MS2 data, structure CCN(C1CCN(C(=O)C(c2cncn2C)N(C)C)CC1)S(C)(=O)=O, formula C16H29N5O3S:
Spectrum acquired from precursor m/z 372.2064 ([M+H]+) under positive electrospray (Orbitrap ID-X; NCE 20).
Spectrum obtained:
peaks = [(123.055, 6), (162.058, 10), (204.113, 57), (290.154, 16), (299.154, 6), (327.149, 100), (372.206, 44)]
